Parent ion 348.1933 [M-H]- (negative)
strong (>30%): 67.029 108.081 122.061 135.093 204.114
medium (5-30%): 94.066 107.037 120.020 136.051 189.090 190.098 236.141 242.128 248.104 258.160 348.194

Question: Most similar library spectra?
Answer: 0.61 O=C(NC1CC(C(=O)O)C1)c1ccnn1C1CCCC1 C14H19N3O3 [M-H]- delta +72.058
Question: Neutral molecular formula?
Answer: C18H27N3O4
Question: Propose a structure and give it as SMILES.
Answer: CCOC1CC(NC(=O)c2ccnn2C2CCCC2)(C(=O)O)C1(C)C
Question: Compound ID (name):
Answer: 1-(1-cyclopentyl-1H-pyrazole-5-amido)-3-ethoxy-2,2-dimethylcyclobutane-1-carboxylic acid
Question: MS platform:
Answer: Bruker timsTOF Pro 2
Question: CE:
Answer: 40 eV
Question: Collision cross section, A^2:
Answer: 202.5
